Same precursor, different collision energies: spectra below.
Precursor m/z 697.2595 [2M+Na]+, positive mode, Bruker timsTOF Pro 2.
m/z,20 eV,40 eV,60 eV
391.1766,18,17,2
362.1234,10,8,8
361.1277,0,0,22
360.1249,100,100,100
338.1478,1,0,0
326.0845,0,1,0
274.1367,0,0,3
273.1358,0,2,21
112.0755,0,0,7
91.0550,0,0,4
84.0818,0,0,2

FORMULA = C17H23NO4S
SMILES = COc1ccc(CC2CCCN2C(=O)C2CCS(=O)(=O)C2)cc1
NAME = 3-{2-[(4-methoxyphenyl)methyl]pyrrolidine-1-carbonyl}-1lambda6-thiolane-1,1-dione
